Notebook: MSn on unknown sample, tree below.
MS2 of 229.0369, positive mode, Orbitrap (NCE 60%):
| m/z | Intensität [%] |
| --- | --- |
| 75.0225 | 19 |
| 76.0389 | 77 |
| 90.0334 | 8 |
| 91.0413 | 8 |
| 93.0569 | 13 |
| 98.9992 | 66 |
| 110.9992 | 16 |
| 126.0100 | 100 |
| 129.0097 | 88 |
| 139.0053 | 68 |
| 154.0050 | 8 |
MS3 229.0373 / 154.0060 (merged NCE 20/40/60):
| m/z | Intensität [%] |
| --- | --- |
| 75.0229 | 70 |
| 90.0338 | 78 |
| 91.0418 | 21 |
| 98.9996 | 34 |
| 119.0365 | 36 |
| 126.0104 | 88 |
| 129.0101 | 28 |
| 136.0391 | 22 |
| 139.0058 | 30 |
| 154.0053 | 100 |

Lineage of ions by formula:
C9H10ClN2O3+, minus C2H5NO2 gives C7H5ClNO+
- How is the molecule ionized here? [M+H]+
- What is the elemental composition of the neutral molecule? C9H9ClN2O3
- Structure, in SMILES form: c1(NC(=O)NCC(=O)O)cccc(Cl)c1
